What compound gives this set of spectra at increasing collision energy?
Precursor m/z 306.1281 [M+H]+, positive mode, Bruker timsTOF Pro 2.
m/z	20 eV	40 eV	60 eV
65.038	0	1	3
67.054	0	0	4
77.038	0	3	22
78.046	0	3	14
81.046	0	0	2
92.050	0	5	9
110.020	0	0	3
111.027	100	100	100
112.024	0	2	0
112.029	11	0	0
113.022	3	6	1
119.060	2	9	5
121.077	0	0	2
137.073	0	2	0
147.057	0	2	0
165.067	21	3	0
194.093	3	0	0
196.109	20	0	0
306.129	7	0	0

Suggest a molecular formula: C15H19N3O2S. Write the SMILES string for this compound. Cc1ccc(CN(C)C(=O)c2c[nH]nc2C2CCOC2)s1.
